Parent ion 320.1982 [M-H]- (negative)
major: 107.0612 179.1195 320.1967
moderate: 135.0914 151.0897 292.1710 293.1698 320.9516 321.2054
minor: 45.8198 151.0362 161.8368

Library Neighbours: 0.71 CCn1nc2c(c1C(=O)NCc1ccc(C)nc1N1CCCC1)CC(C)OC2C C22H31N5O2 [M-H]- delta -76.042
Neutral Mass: 321.2052
Formula: C17H27N3O3
Fragments: 179.1195 C10H15N2O-; 151.0897 C8H11N2O-; 135.0914 C8H11N2-; 107.0612 C6H7N2-
Smiles: CCn1nc2c(c1C(=O)NCCC1CC(O)C1)CC(C)OC2C
Instrument: Bruker timsTOF Pro 2
Collision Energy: stepped 20/40/60 eV
Ccs: 191.6
